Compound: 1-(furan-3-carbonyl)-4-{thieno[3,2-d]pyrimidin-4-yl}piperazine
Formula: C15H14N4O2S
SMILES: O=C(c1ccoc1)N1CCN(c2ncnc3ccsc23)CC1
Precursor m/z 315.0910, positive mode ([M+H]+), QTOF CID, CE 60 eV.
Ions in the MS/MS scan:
(80.0500, 21)
(95.0132, 999)
(110.0063, 44)
(121.0289, 27)
(124.0215, 21)
(125.0179, 20)
(134.0062, 69)
(135.0020, 44)
(136.0085, 31)
(137.0170, 42)
(151.0325, 161)
(152.0309, 27)
(164.0712, 45)
(178.0437, 38)
